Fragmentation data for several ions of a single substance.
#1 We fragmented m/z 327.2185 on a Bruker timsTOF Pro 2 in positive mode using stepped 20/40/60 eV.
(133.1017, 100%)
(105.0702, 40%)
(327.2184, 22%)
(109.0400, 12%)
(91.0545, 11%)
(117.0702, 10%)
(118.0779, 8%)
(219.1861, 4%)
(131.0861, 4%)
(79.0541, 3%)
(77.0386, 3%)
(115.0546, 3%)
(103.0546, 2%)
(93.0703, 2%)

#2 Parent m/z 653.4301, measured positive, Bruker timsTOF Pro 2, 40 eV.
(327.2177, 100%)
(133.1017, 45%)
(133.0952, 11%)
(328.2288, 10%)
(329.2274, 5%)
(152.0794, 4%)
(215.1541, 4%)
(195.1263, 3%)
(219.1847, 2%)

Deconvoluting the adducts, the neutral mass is 326.2112 from 327.2185 as [M+H]+, 326.2114 from 653.4301 as [2M+H]+.
- State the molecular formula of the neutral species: C19H26N4O
- Annotated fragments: from the [M+H]+ precursor, 133.1017 C10H13+, 117.0702 C9H9+, 109.0400 C5H5N2O+, 105.0702 C8H9+, 91.0545 C7H7+
- Proposed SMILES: Cc1[nH]ncc1C(=O)N1CCN(Cc2ccc(C(C)C)cc2)CC1
- Which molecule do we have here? 1-(5-methyl-1H-pyrazole-4-carbonyl)-4-{[4-(propan-2-yl)phenyl]methyl}piperazine
